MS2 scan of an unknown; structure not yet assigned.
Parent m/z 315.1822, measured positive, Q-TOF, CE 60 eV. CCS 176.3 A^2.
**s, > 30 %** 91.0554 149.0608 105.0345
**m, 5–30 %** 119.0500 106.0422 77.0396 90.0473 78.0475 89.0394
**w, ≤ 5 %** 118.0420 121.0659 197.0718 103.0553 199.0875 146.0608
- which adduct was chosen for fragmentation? [M+H]+
- Monoisotopic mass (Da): 314.1743
- What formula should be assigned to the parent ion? C17H23N4O2+
- Main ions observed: 149.0608 C9H9O2+; 119.0500 C8H7O+; 105.0345 C7H5O+; 91.0554 C7H7+; 77.0396 C6H5+
- Give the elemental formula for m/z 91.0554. C7H7+
- Neutral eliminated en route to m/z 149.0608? C8H14N4
- Telltale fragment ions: 121.0659 = methoxybenzyl; 105.0345 = benzoyl; 91.0554 = benzyl/tropylium; 77.0396 = phenyl
- Top-ranked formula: C17H22N4O2
- Total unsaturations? 9
- What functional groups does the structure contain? amide; methoxy; primary amine; benzene ring; imidazole
- Identify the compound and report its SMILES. CCn1cnc2c1CCN(C(=O)c1cc(CN)ccc1OC)C2
- What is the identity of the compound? 1-(3-{1-ethyl-1H,4H,5H,6H,7H-imidazo[4,5-c]pyridine-5-carbonyl}-4-methoxyphenyl)methanamine
